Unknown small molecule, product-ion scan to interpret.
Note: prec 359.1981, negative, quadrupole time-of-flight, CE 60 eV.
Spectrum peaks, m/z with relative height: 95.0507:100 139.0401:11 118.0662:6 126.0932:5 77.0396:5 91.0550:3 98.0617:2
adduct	[M-H]-
formula	C20H28N2O4
name	2-[1-({[(1-benzyl-3-hydroxypyrrolidin-3-yl)methyl](methyl)carbamoyl}methyl)cyclopropyl]acetic acid
smiles	C1CC1(CC(=O)O)CC(=O)N(C)CC1(O)CCN(Cc2ccccc2)C1
